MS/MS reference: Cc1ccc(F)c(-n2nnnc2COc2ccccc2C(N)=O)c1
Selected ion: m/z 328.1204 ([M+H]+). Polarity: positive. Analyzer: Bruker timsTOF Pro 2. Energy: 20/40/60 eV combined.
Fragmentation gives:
163.0678 100
121.0290 51 C7H5O2+
283.0882 13
109.0455 13 C7H6F+
150.0557 8 C8H8NO2+
311.0942 7 C16H12FN4O2+
93.0342 7
136.0566 6
116.0504 6
120.0451 6
83.0295 5
135.0484 3
263.0820 3
107.0499 3
89.0390 2 C7H5+
CCS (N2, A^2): 255.1
